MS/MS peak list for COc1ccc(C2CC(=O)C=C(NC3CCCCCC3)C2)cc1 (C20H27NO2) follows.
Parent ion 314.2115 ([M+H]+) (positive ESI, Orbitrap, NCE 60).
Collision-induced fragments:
INTENSE (above 30% of base peak):
218.118 204.150 201.091 161.060 110.060 84.044 55.054
